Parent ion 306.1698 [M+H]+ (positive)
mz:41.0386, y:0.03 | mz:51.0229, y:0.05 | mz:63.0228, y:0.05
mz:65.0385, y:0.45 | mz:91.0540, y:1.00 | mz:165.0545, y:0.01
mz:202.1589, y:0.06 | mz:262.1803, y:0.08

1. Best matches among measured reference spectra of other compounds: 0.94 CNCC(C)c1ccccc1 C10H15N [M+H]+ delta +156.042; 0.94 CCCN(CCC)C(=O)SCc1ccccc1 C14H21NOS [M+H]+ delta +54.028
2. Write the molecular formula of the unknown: C17H23NO4
3. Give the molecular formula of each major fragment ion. 262.1803 C16H24NO2+; 91.0540 C7H7+; 65.0385 C5H5+
4. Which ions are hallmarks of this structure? 91.0540 = benzyl/tropylium
5. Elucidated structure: COC(=O)C(NC(=O)OCc1ccccc1)C1CCCCC1
6. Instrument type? Orbitrap ID-X, MSn scans merged into one pseudo-MS2
7. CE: stepped or merged NCE 20/30/40/60
